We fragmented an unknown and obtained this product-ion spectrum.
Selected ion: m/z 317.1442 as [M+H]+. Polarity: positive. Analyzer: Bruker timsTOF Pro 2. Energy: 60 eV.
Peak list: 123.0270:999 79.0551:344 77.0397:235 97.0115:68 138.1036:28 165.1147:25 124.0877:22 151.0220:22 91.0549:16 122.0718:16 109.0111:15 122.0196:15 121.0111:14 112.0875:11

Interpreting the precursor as [M+H]+ gives M = 317.1442 - 1.0073, i.e. 316.1369 Da.
Got 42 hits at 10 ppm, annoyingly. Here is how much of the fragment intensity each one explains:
C13H21FN4O2S 0.0 ppm, 100%
C16H20N4OS +3.6 ppm, 100%
C12H20N4O6 -4.3 ppm, 100%
C13H24N4OS2 -7.1 ppm, 100%
C15H19F3N2O2 -9.3 ppm, 100%
Tie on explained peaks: C16H20N4OS vs C12H20N4O6. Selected C16H20N4OS at +3.6 ppm, RDBE 9.
Explaining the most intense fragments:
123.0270 C7H7S+, loss of C9H14N4O
97.0115 C5H5S+, loss of C11H16N4O
Record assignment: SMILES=CC(C)c1nnc2n1CCN(C(=O)c1sccc1C1CC1)C2; formula=C16H20N4OS
